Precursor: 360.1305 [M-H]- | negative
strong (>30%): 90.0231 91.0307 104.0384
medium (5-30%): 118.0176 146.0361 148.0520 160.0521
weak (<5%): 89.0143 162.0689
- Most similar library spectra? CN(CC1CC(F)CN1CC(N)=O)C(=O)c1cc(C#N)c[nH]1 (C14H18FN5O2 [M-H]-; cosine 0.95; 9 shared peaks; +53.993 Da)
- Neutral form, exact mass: 361.1373
- Which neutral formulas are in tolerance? C17H20FN5OS (+1.4 ppm), C15H24ClN3O5 (-7.4 ppm), C14H30ClFNO2PS (-8.2 ppm); 76 CHNOPSFCl formulas within 10 ppm
- Which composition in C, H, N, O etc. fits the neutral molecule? C17H20FN5OS
- Assign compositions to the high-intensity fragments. 160.0521 C8H6N3O-; 148.0520 C7H6N3O-; 91.0307 C5H3N2-
- Connectivity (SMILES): Cc1nc(CN2CC(F)CC2CN(C)C(=O)c2cc(C#N)c[nH]2)cs1
- Instrument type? Bruker timsTOF Pro 2
- Energy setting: 60 eV
- CCS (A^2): 185.3
